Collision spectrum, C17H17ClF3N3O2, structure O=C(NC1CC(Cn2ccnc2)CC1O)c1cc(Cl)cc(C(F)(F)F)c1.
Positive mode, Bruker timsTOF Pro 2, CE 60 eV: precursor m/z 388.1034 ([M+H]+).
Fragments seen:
69.0447 265 C3H5N2+
77.0386 155 C6H5+
79.0543 151 C6H7+
97.0650 83 C6H9O+
178.9878 999 C7H3ClF3+
206.9829 982 C8H3ClF3O+
224.0089 39 C8H6ClF3NO+
